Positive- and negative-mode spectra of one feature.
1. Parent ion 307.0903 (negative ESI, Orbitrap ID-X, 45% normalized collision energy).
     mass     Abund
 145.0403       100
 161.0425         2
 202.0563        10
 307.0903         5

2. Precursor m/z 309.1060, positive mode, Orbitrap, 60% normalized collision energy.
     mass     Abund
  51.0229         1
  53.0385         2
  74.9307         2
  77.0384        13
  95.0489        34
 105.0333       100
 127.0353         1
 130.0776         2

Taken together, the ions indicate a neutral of 308.0976 from 307.0903 as [M-H]-; 308.0987 from 309.1060 as [M+H]+.
So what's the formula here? C18H16N2OS
What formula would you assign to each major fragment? from the [M-H]- precursor, 202.0563 C11H10N2S-
Annotation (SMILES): Cc1ccc(-c2csc(NC(=O)c3ccccc3)n2)c(C)c1
Name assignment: INH1
